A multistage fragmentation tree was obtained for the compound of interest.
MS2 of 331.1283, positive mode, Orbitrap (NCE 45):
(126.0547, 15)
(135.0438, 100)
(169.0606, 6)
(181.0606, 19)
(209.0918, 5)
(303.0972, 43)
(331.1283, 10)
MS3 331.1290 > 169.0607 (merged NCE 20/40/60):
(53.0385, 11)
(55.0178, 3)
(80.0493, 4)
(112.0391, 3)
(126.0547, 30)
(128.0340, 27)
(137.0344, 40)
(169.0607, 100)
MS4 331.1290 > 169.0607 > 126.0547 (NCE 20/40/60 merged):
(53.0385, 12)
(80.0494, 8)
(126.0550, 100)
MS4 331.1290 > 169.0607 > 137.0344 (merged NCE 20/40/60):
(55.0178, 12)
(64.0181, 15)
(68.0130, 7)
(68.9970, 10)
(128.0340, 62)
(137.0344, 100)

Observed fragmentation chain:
C17H19N2O5+ -(C10H10O2)-> C7H9N2O3+ -(CHNO)-> C6H8NO2+
C17H19N2O5+ -(C10H10O2)-> C7H9N2O3+ -(CH4O)-> C6H5N2O2+
Question: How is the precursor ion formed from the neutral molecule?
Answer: [M+H]+
Question: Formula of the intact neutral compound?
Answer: C17H18N2O5
Question: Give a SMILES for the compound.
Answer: CCOc1cn(C)c(C(=O)NCc2ccc3c(c2)OCO3)cc1=O
